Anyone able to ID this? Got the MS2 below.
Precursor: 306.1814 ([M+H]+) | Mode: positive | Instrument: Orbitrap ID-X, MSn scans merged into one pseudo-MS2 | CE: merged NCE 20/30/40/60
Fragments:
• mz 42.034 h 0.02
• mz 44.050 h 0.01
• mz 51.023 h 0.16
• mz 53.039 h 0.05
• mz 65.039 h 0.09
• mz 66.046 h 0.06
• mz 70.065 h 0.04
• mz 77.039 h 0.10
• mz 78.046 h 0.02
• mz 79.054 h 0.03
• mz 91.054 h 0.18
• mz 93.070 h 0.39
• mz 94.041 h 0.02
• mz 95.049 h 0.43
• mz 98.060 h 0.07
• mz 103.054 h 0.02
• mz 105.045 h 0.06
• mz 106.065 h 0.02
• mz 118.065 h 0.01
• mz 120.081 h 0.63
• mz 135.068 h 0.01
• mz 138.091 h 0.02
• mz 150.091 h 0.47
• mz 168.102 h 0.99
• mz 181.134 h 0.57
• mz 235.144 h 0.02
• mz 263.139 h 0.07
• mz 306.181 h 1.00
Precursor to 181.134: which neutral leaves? C6H7NO2. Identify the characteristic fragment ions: 70.065 = pyrrolinium (proline/pyrrolidine immonium). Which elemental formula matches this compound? C16H23N3O3. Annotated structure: COc1c(C)cnc(CN(C)C(=O)C2CC(=O)N(C)C2)c1C.
